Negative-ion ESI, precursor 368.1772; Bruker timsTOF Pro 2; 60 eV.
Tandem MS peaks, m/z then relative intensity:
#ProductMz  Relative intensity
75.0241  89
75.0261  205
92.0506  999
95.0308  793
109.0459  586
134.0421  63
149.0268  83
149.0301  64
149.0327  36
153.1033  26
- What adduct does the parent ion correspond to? [M-H]-
- Candidate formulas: C16H24F5N3O (+1.4 ppm), C14H21F2N9O (+2.1 ppm), C21H24FN3O2 (-2.1 ppm); 49 CHNOPSFCl formulas within 10 ppm
- Based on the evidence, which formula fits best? C21H24FN3O2
- Give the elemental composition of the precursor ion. C21H23FN3O2-
- Main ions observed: 149.0301 C8H4FNO-; 109.0459 C7H6F-; 95.0308 C6H4F-; 92.0506 C6H6N-; 75.0241 C6H3-
- Double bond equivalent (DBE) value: 11
- Top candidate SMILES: CN(Cc1cccc(F)c1)C(=O)C1CCN(C(=O)Nc2ccccc2)CC1
- Library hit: N4-[(3-fluorophenyl)methyl]-N4-methyl-N1-phenylpiperidine-1,4-dicarboxamide
